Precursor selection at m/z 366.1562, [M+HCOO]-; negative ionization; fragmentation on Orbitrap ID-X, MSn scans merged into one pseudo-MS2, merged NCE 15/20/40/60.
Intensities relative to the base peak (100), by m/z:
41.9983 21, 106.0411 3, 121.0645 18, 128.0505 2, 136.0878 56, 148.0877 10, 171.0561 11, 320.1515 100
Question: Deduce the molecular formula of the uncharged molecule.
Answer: C18H19N5O
Question: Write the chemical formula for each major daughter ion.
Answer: 320.1515 C18H18N5O-; 171.0561 C10H7N2O-; 148.0877 C8H10N3-; 136.0878 C7H10N3-; 121.0645 C6H7N3-; 41.9983 CNO-
Question: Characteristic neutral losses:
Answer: CH2O2 (formic acid from the adduct) to 320.1515
Question: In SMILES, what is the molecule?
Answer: Cc1nc(C2CCN(C(=O)c3ccc4ncccc4c3)CC2)n[nH]1
Question: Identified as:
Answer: 6-[4-(5-METHYL-4H-1,2,4-TRIAZOL-3-YL)PIPERIDINE-1-CARBONYL]QUINOLINE
